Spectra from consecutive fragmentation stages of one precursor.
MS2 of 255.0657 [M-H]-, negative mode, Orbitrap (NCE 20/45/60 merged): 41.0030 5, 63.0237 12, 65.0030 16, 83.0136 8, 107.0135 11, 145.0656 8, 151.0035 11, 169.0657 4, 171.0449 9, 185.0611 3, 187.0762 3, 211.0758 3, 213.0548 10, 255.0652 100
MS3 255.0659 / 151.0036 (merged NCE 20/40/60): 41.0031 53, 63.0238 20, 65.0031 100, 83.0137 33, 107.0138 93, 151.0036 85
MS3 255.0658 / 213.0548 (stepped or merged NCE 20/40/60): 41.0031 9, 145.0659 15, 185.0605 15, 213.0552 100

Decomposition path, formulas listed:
C15H11O4-, minus C8H8 gives C7H3O4-
C15H11O4-, minus C2H2O gives C13H9O3-
formula	C15H12O4
smiles	O=C1CC(c2ccccc2)Oc2cc(O)cc(O)c21
reported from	Glycyrrhiza glabra, Boesenbergia rotunda, Populus candicans, among others
